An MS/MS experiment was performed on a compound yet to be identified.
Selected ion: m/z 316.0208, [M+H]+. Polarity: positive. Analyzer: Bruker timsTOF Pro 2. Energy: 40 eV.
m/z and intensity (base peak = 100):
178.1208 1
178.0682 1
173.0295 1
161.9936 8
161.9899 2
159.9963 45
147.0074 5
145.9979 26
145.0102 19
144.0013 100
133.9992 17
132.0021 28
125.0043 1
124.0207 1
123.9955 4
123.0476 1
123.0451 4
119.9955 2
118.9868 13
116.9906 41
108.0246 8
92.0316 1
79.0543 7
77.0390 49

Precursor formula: C13H12ClFNO3S+
Fragment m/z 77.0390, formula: C6H5+
The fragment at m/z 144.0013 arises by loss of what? C7H8O3S
Which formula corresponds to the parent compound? C13H11ClFNO3S
Structure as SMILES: COc1ccccc1S(=O)(=O)Nc1ccc(F)c(Cl)c1
